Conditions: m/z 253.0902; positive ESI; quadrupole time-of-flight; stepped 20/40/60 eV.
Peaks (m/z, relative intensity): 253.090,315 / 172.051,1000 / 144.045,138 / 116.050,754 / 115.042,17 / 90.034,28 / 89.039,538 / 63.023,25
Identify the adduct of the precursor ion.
[M+H]+
What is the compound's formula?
C11H10F2N4O
Canonical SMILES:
O=C(NCC(F)F)c1cc(-c2ccncc2)[nH]n1
